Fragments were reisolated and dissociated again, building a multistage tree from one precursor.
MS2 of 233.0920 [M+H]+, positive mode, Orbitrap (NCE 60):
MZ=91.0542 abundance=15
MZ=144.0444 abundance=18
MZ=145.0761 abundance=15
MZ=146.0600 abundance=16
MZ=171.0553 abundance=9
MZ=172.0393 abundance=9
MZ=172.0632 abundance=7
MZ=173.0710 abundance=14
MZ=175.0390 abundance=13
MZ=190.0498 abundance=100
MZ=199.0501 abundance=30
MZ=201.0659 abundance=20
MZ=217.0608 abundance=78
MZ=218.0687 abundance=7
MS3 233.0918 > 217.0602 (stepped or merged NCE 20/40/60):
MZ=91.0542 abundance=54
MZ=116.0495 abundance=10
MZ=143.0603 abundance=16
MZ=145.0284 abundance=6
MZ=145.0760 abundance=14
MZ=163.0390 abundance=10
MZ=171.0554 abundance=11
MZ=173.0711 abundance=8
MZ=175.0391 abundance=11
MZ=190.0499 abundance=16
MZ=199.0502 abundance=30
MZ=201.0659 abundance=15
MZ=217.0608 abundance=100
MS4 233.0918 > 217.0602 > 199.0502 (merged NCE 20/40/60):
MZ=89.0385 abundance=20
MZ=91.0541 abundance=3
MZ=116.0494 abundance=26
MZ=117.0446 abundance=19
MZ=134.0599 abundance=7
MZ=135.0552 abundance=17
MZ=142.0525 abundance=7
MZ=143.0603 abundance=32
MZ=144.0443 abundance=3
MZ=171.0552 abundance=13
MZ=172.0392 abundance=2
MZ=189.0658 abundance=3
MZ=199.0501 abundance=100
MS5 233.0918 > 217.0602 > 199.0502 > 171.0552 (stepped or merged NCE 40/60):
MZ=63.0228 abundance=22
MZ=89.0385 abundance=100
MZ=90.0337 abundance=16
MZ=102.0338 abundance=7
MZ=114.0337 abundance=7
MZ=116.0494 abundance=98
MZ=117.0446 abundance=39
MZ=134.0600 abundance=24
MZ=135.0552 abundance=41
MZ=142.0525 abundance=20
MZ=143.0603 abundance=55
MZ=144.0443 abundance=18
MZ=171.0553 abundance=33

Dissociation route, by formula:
C12H13N2O3+ -(CH4)-> C11H9N2O3+ -(H2O)-> C11H7N2O2+ -(CO)-> C10H7N2O+
Assigned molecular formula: C12H12N2O3. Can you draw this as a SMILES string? COc1ccc(C(=O)O)cc1-c1ccnn1C.
